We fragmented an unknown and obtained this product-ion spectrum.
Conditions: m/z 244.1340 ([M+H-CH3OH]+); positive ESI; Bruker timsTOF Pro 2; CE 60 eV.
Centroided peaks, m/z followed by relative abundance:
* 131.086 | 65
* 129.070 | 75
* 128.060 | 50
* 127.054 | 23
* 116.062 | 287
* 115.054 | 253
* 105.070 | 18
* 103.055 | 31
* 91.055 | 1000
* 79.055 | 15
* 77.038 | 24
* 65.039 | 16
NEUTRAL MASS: 275.1521
PRECURSOR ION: C15H18NO2+
FRAGMENTS: 116.062 C9H8+; 115.054 C9H7+; 91.055 C7H7+
DIAGNOSTIC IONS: 77.038 = phenyl
FORMULA: C16H21NO3
RDBE: 7
SMILES: COC(=O)CC(C)NC(=O)C1(c2ccccc2C)CC1
NAME: methyl 3-{[1-(2-methylphenyl)cyclopropyl]formamido}butanoate
